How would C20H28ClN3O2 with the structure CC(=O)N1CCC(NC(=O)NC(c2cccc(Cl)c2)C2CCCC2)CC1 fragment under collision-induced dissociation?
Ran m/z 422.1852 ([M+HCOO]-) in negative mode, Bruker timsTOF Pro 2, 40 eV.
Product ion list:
125.0720(100); 141.1037(15); 307.1077(4); 376.1825(26); 377.1812(4)
